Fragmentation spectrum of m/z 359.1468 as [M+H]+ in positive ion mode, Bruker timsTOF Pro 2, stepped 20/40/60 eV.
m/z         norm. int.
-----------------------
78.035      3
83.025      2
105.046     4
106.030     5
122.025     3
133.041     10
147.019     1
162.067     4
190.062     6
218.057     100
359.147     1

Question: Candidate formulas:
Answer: C16H18N6O4 (+1.6 ppm), C13H19FN6O5 (-1.6 ppm), C10H20F2N6O6 (-4.8 ppm), C11H27ClN6OS2 (+5.3 ppm); 84 CHNOPSFCl formulas within 10 ppm
Question: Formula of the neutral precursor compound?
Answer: C16H18N6O4
Question: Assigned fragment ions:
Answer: 218.057 C10H8N3O3+, 190.062 C9H8N3O2+, 133.041 C7H5N2O+, 106.030 C6H4NO+, 105.046 C6H5N2+
Question: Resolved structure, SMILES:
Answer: Cc1noc(COc2ccc(C(=O)N(C)C(C)c3nc(C)no3)cn2)n1
